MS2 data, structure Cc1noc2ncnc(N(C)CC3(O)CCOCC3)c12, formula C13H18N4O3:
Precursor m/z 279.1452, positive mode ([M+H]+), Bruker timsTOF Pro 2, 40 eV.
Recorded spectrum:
mass=163.062;height=100[C7H7N4O+] mass=165.078;height=78[C7H9N4O+] mass=138.067;height=46 mass=109.040;height=27
mass=177.078;height=22[C8H9N4O+] mass=164.046;height=21 mass=97.066;height=16[C6H9O+] mass=162.066;height=14[C8H8N3O+]
mass=176.083;height=13 mass=152.045;height=12 mass=82.029;height=11 mass=107.024;height=10
mass=188.083;height=10[C10H10N3O+] mass=151.062;height=9[C6H7N4O+] mass=79.055;height=9[C6H7+]
Collision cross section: 162.8
